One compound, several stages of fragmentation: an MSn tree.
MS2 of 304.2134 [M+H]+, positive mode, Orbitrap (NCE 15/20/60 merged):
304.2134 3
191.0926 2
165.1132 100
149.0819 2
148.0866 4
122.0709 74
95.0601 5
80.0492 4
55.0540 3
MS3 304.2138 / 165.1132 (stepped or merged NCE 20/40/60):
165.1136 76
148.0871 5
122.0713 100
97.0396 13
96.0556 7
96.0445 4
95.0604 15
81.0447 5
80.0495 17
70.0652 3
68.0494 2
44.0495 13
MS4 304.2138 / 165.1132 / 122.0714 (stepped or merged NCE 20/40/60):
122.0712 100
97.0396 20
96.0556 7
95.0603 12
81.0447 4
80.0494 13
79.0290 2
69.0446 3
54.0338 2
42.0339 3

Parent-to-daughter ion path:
C16H26N5O+, minus C8H13NO gives C8H13N4+, minus C2H5N gives C6H8N3+
Question: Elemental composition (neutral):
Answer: C16H25N5O
Question: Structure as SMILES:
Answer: CC1(C)CCC(NC(=O)N2CCN(c3ncccn3)CC2)C1
